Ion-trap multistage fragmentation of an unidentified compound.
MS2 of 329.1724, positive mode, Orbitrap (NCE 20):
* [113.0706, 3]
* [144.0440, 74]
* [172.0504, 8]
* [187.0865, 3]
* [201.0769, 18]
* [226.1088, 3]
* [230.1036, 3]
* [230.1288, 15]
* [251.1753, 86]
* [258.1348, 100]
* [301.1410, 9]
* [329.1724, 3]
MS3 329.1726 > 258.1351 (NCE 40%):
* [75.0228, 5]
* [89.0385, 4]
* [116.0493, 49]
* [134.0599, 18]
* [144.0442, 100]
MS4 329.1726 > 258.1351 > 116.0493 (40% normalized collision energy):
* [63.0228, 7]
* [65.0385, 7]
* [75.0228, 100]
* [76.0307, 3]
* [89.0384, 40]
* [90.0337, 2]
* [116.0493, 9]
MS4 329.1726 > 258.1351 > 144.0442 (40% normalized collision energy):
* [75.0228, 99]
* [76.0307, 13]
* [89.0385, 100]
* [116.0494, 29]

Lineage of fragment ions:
C16H21N6O2+ -(C3H5NO)-> C13H16N5O+ -(C5H10N4O)-> C8H6N+
C16H21N6O2+ -(C3H5NO)-> C13H16N5O+ -(C4H10N4)-> C9H6NO+
Which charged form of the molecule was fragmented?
[M+H]+
So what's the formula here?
C16H20N6O2
Write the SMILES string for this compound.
CCNC(=O)N1CCN(C(=O)c2cccc(-n3ccnn3)c2)CC1
